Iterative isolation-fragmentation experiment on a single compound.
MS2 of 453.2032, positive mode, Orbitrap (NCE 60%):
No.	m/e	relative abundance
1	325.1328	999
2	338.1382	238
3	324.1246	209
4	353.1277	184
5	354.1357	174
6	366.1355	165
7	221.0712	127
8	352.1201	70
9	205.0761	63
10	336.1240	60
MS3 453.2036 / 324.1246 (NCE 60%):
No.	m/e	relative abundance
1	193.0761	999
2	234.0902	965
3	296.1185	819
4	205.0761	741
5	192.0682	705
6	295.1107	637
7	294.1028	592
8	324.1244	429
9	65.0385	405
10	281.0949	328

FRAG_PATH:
C26H25N6O2+, minus C6H11NO2 gives C20H14N5+
{"adduct": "[M+H]+", "formula": "C26H24N6O2", "class": "Organoheterocyclic compounds > Diazanaphthalenes > Benzodiazines", "smiles": "CC(C)NC(=O)COc1cccc(-c2nc(Nc3ccc4[nH]ncc4c3)c3ccccc3n2)c1"}
